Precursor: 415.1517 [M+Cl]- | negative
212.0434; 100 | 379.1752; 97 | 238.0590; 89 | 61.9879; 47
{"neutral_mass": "380.1824", "candidate_formulas": "C19H23F3N4O (-0.3 ppm), C14H29FN6OS2 (-1.4 ppm), C10H26F2N6O7 (-2.1 ppm); 34 CHNOPSFCl formulas within 5 ppm", "formula": "C19H23F3N4O", "neutral_losses": "ClH (hydrogen chloride) to 379.1752", "smiles": "FC(F)(F)c1nc(NC2CCN(CC3CCCO3)CC2)c2ccccc2n1", "instrument": "Orbitrap ID-X", "collision_energy": "NCE 60"}
